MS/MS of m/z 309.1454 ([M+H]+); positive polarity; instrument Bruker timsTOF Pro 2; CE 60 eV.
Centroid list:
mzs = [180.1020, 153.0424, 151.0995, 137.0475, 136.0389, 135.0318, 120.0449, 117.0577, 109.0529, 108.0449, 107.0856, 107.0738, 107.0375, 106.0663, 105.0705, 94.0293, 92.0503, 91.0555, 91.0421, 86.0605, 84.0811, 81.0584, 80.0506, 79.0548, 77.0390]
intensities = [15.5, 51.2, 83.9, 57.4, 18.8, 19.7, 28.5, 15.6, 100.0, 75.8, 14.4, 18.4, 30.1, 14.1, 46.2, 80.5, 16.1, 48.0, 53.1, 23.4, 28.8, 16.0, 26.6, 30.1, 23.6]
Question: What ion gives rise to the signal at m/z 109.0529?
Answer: C6H7NO+
Question: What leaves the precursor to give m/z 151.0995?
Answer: C6H8NO4
Question: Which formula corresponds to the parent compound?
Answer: C15H20N2O5
Question: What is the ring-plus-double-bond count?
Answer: 7
Question: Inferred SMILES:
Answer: C1COCC(C(=O)O)N1C(=O)c1cc(O)nc(CC(C)C)c1
Question: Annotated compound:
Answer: 4-[2-hydroxy-6-(2-methylpropyl)pyridine-4-carbonyl]morpholine-3-carboxylic acid
